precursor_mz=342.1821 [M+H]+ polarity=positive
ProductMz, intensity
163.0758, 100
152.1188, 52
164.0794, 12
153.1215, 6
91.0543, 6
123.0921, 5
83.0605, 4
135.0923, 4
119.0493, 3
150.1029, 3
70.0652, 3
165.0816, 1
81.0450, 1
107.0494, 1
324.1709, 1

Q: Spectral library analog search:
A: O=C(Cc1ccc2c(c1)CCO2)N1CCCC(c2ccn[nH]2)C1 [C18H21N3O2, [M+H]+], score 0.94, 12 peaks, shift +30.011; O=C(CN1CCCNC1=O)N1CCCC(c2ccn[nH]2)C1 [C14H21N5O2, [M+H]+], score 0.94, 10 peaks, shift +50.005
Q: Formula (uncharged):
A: C19H23N3O3
Q: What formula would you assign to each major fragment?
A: 163.0758 C10H11O2+; 152.1188 C8H14N3+; 91.0543 C7H7+
Q: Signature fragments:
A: 91.0543 = benzyl/tropylium
Q: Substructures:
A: amide; benzene ring; piperidine; pyrazole
Q: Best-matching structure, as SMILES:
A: O1CCOc2cc(C(C)C(=O)N3CCCC(c4ccn[nH]4)C3)ccc21
Q: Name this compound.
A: 2-(2,3-dihydro-1,4-benzodioxin-6-yl)-1-[3-(1H-pyrazol-5-yl)piperidin-1-yl]propan-1-one
Q: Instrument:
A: Bruker timsTOF Pro 2
Q: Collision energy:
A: 40 eV
Q: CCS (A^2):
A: 182.3
